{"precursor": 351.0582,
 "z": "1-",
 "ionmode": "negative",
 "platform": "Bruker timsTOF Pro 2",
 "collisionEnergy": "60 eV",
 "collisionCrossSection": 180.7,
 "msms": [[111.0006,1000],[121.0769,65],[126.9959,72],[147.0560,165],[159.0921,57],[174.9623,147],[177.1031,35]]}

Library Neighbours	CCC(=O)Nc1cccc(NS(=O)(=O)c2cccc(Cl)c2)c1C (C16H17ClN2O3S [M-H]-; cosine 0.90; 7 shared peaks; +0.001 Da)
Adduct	[M-H]-
Formula	C16H17ClN2O3S
Smiles	CCC(=O)Nc1cccc(NS(=O)(=O)c2ccc(Cl)cc2)c1C
